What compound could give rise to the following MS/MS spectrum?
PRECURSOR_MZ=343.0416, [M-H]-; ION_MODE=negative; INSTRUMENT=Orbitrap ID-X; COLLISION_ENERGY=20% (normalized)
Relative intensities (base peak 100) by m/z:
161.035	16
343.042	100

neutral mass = 344.0499
precursor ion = C16H12ClN4OS-
formula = C16H13ClN4OS
rdbe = 12
groups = ketone; thioether; benzene ring; pyridine; aryl chloride
smiles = c1(-c2nnc(SCC(=O)c3ccc(Cl)cc3)n2C)cccnc1
